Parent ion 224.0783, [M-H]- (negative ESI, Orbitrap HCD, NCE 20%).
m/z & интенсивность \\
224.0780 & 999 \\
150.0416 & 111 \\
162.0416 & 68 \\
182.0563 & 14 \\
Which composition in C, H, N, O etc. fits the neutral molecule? C8H11N5O3
MS2 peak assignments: 162.0416 C6H4N5O-; 150.0416 C5H4N5O-
Loss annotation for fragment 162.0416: C2H6O2
Natural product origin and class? Alkaloids / Pseudoalkaloids / pteridine alkaloids
Identified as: acyclovir
Molecular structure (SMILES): Nc1nc(=O)c2ncn(COCCO)c2[nH]1
Organism(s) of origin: Epicoccum nigrum
